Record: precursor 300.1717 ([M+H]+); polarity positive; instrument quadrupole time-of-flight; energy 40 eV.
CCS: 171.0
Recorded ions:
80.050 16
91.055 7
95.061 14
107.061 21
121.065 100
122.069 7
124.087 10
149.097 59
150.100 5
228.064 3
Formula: C17H21N3O2
Groups: amide; methoxy; benzene ring; pyrazole
Smiles: c1cc(OC)ccc1C(CC)C(=O)N1CCc2[nH]ncc2C1
